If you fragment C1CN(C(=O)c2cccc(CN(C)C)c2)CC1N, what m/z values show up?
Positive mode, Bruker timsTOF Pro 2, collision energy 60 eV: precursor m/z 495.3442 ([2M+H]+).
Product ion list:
# tall, >30%
119.050 [C8H7O+]
# medium, 5-30%
91.054 [C7H7+] 203.117 [C12H15N2O+] 248.176 [C14H22N3O+]
# short, <5%
162.091 [C10H12NO+] 205.132 [C12H17N2O+]
